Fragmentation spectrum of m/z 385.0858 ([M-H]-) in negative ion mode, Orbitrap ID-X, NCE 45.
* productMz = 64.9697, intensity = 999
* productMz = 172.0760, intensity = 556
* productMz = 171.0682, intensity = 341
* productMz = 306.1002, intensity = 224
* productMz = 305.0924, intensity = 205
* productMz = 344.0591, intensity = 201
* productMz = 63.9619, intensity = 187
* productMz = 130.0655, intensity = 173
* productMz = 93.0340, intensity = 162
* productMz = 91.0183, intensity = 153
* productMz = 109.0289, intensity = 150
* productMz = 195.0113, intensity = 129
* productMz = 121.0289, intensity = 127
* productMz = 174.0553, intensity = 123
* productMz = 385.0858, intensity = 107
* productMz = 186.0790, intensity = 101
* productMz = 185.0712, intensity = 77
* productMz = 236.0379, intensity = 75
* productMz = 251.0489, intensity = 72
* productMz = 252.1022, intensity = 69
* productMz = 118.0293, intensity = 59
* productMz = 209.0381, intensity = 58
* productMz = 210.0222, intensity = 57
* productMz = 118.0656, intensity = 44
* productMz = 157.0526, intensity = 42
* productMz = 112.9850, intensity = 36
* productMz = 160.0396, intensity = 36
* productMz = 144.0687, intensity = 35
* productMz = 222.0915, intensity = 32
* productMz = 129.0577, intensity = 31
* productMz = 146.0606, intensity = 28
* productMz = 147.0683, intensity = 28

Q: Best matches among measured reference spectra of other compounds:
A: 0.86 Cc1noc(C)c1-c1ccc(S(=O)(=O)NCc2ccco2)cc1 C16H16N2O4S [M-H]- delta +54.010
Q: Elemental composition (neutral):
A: C19H18N2O5S
Q: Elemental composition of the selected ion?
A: C19H17N2O5S-
Q: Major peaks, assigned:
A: 172.0760 C11H10NO-, 130.0655 C9H8N-, 93.0340 C6H5O-, 64.9697 HO2S-, 63.9619 O2S-
Q: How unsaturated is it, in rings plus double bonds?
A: 12
Q: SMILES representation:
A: Cc1noc(C)c1-c1ccc(S(=O)(=O)NCc2ccc3c(c2)OCO3)cc1
Q: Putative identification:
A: N-[(2H-1,3-BENZODIOXOL-5-YL)METHYL]-4-(3,5-DIMETHYL-1,2-OXAZOL-4-YL)BENZENE-1-SULFONAMIDE
